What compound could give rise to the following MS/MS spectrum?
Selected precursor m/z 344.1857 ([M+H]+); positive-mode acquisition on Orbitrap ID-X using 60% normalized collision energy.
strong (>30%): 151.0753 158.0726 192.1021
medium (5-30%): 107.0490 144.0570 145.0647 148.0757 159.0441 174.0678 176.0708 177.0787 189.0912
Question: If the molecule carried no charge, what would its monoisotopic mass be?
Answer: 343.1784
Question: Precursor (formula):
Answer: C20H26NO4+
Question: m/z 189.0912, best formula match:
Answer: C12H13O2+
Question: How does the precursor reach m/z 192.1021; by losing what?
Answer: C9H12O2
Question: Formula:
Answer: C20H25NO4
Question: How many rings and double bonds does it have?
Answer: 9
Question: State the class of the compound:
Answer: Isoquinolines and derivatives / Benzylisoquinolines
Question: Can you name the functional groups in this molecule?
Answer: methoxy, secondary amine, benzene ring
Question: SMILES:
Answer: COc1ccc(CC2NCCc3cc(OC)c(OC)cc32)cc1OC
Question: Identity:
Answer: Tetrahydropapaverine
